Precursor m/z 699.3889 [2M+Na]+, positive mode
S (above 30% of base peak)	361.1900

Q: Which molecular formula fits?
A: C18H27FN2O3
Q: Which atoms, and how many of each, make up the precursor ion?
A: C36H54F2N4NaO6+
Q: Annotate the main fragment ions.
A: 361.1900 C18H27FN2NaO3+
Q: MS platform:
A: Bruker timsTOF Pro 2
Q: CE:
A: 40 eV
Q: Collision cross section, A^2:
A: 266.1
